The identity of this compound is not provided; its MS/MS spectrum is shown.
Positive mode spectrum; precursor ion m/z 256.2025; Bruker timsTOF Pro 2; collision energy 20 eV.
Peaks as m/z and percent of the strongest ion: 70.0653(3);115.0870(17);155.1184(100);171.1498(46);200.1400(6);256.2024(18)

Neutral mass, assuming [M+H]+: 256.2025 - 1.0073 = 255.1952 Da.
C13H25N3O2 is the only composition matching at 10 ppm (delta +2.1 ppm, RDBE 3).
Annotated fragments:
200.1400 C9H18N3O2+, loss of butene (C4H8)
171.1498 C9H19N2O+, loss of C4H7NO
155.1184 C8H15N2O+, loss of C5H11NO
115.0870 C5H11N2O+, loss of C8H15NO
This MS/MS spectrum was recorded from CCN(CC(=O)NC1CC1)CC(=O)NC(C)(C)C, which has the formula C13H25N3O2.
